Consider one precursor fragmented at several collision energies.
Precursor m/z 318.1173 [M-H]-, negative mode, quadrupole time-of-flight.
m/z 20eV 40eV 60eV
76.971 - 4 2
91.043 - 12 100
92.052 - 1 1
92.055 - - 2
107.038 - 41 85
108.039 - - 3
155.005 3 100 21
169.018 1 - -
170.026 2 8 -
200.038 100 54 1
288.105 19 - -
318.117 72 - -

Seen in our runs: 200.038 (C8H10NO3S-) tops the low-energy scan, 91.043 (C6H5N-) tops the high-energy scan.
Q: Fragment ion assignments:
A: 288.105 C16H18NO2S-, 200.038 C8H10NO3S-, 155.005 C6H5NO2S-, 91.043 C6H5N-
Q: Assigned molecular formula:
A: C17H21NO3S
Q: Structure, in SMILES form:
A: Cc1cccc(C)c1CNc1ccc(S(=O)(=O)CCO)cc1
Q: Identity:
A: 2-(4-{[(2,6-dimethylphenyl)methyl]amino}benzenesulfonyl)ethan-1-ol
